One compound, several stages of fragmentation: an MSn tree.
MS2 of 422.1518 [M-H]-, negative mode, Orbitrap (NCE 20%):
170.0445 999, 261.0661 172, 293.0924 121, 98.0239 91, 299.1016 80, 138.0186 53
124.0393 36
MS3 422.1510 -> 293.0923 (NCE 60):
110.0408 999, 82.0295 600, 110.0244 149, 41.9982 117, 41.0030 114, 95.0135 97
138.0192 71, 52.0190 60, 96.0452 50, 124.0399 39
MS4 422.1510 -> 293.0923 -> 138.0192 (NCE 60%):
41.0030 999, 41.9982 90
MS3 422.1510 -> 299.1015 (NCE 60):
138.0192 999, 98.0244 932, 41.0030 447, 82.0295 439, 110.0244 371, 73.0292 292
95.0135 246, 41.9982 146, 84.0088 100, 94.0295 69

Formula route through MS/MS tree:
C23H21FN3O4- -(C6H8FNO)-> C17H13N2O3-
C23H21FN3O4- -(C7H6FN)-> C16H15N2O4-
Question: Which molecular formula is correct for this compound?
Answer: C23H22FN3O4
Question: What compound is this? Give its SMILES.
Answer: COC(=O)C(Cc1c[nH]c2ccccc12)NC(=O)C1CC(=O)N(c2ccccc2F)C1
Question: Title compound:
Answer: EiM08-09419
